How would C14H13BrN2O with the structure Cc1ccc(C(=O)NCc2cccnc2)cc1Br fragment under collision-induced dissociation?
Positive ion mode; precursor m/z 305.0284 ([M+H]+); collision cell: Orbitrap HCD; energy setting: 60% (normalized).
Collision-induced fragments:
65.0386 6
80.0495 3 C5H6N+
90.0466 7 C7H6+
92.0496 28 C6H6N+
93.0574 3 C6H7N+
107.0606 4 C6H7N2+
110.0603 5
168.9655 30 C7H6Br+
186.9762 8
196.9607 100 C8H6BrO+
208.1006 7 C14H12N2+
287.0199 2 C14H12BrN2+
